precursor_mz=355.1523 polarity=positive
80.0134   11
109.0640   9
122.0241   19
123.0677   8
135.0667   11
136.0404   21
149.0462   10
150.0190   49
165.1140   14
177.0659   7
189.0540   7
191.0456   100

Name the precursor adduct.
[M+H]+
Theoretical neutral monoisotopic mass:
354.1440
Which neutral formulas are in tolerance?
C10H24ClN8O2P (+0.5 ppm), C17H18N6O3 (+2.8 ppm), C9H23ClN10OS (-4.3 ppm), C22H20F2O2 (+5.3 ppm), C15H28Cl2N2O3 (-7.6 ppm); 71 CHNOPSFCl formulas within 10 ppm
Give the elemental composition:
C17H18N6O3
Give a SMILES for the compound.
Cc1oc2ncn(C)c(=O)c2c1C(=O)Nc1cncnc1N1CCCC1
Which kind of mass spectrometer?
Bruker timsTOF Pro 2
Collision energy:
60 eV
CCS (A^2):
182.9
